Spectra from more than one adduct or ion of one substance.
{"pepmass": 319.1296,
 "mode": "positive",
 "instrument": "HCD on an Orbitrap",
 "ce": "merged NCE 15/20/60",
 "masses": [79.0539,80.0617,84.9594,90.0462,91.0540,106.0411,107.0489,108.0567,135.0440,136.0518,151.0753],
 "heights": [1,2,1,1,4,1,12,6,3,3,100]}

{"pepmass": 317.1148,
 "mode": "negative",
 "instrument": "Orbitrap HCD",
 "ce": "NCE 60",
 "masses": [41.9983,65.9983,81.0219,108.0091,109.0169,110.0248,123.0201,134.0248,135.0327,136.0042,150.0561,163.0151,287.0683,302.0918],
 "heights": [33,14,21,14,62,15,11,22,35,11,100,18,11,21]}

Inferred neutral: 318.1223 from 319.1296 as [M+H]+; 318.1221 from 317.1148 as [M-H]-
FORMULA	C16H18N2O5
FRAGMENTS	from the [M-H]- precursor, 150.0561 C8H8NO2-, 135.0327 C7H5NO2-, 134.0248 C7H4NO2-, 109.0169 C5H3NO2-, 41.9983 CNO-
SMILES	COc1ccc(CNC(=O)c2cc(=O)c(OC)c[nH]2)cc1OC
